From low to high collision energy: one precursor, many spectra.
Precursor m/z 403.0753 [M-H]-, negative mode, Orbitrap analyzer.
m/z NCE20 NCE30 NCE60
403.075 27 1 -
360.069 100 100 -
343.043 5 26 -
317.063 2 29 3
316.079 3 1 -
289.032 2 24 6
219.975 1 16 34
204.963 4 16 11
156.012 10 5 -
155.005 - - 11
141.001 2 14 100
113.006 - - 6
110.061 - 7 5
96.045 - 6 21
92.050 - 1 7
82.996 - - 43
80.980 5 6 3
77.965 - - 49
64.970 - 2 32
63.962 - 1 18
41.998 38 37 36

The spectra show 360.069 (C13H18N3O5S2-) as the strongest signal at low energy, with 141.001 (C6H5O2S-) taking its place at high energy.
Peak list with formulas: 360.069 C13H18N3O5S2-, 343.043 C13H15N2O5S2-, 317.063 C12H17N2O4S2-, 289.032 C10H13N2O4S2-, 219.975 C6H6NO4S2-, 204.963 C6H5O4S2-, 141.001 C6H5O2S-, 96.045 C5H6NO-
Give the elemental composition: C14H20N4O6S2
Structure, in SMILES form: COC(=O)c1csc(S(=O)(=O)N2CCN(C(C)C(=O)NC(N)=O)CC2)c1
